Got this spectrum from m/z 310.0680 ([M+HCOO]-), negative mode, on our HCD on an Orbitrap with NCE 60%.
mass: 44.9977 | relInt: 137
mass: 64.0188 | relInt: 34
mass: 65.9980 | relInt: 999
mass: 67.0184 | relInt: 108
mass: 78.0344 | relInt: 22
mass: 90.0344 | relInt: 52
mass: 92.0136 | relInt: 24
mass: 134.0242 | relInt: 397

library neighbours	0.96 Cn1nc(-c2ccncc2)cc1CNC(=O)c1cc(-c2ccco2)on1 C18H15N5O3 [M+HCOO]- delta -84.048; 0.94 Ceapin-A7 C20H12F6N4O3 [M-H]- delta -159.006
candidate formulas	C11H11N3O5 (-0.3 ppm), C7H7F4N7 (-0.4 ppm), C8H15ClF3NO3 (+2.0 ppm), C7H15F3NO4P (+2.7 ppm), C12H15N3S2 (-3.6 ppm); 14 CHNOPSFCl formulas within 5 ppm
formula	C11H11N3O5
rdbe	8
groups	amide, alcohol, furan
smiles	c1ccoc1-c1cc(C(=O)NCC(O)C(N)=O)no1
name	3-{[5-(furan-2-yl)-1,2-oxazol-3-yl]formamido}-2-hydroxypropanamide
